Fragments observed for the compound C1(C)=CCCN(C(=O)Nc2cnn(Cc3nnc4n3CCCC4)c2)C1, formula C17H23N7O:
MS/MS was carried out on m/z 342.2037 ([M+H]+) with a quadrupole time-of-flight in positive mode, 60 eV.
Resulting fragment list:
136.0876:100 = C7H10N3+
82.0663:12 = C5H8N+
93.0584:7 = C6H7N+
124.0877:7 = C6H10N3+
122.0357:5 = C5H4N3O+
245.1150:4 = C11H13N6O+
80.0505:3 = C5H6N+
108.0812:2 = C7H10N+
CCS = 187.2
